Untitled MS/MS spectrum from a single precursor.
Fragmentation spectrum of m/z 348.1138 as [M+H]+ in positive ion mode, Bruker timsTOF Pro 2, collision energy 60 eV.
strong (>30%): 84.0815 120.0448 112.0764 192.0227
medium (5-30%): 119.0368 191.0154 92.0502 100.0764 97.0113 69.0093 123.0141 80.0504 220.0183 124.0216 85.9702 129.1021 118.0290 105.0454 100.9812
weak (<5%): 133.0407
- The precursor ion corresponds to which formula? C15H18N5O3S+
- Diagnostic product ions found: 84.0815 = tetrahydropyridinium (piperidine type)
- Elemental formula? C15H17N5O3S
- Resolved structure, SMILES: NC(=O)C1CCCN(C(=O)Nc2nnc(C=Cc3ccco3)s2)C1
